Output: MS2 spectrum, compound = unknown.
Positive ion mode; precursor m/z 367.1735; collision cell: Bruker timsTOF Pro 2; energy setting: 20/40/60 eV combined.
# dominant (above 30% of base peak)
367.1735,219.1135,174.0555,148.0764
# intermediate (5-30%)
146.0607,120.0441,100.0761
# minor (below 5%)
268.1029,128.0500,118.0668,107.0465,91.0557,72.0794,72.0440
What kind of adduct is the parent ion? [M+Na]+. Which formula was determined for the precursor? C18H24N4NaO3+. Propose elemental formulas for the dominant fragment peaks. 219.1135 C12H15N2O2+; 174.0555 C10H8NO2+; 148.0764 C9H10NO+. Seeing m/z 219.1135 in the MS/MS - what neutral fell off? C6H9N2NaO. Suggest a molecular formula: C18H24N4O3. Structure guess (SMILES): CN(C)C(=O)C1CN(Cc2noc(C(C)(C)C)n2)c2ccccc2O1.
